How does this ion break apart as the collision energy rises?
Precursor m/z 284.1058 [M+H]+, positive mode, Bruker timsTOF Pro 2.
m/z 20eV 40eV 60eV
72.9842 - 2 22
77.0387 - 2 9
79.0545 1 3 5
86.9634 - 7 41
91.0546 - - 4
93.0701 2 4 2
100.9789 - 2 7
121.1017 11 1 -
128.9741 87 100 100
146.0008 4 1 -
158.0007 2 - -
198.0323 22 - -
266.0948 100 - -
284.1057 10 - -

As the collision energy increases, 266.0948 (C14H17ClNO2+) gives way to 128.9741 (C5H2ClO2+) as the dominant ion.
fragments: 266.0948 C14H17ClNO2+, 198.0323 C9H9ClNO2+, 128.9741 C5H2ClO2+, 121.1017 C9H13+, 72.9842 C3H2Cl+
formula: C14H18ClNO3
smiles: O=C(c1ccoc1Cl)N1CCCC1C1CCCC1O
name: 2-[1-(2-chlorofuran-3-carbonyl)pyrrolidin-2-yl]cyclopentan-1-ol
